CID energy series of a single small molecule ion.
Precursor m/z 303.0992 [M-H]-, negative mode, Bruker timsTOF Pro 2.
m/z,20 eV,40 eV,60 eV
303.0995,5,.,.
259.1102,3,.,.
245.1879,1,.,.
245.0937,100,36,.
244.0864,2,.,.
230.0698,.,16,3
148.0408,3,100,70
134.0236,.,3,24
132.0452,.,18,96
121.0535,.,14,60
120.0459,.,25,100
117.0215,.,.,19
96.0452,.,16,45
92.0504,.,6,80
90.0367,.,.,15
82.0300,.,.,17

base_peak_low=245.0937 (C13H13N2O3-); base_peak_high=120.0459 (C7H6NO-)
{"formula": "C15H16N2O5", "smiles": "Cc1nc(C)c(C(=O)Nc2ccc(OCC(=O)O)cc2C)o1"}
